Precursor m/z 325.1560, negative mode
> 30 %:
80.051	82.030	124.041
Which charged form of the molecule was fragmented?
[M-H]-
Predicted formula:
C19H22N2O3
Peak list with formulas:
124.041 C6H6NO2-, 82.030 C4H4NO-, 80.051 C5H6N-
Which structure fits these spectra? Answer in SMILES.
Cc1cc(O)cc(=O)n1CCC(=O)NC1c2ccccc2CC1C
Which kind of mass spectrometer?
Bruker timsTOF Pro 2
Collision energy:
60 eV
CCS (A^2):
181.7
